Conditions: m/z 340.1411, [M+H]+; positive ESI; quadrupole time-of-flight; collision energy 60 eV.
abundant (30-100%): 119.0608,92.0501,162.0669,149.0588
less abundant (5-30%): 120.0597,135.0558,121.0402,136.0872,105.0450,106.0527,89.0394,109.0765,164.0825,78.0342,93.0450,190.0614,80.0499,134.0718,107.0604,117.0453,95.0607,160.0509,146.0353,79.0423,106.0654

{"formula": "C17H17N5O3", "smiles": "Cn1nc(-c2ccco2)cc1NC(=O)NCc1cccc(C(N)=O)c1"}
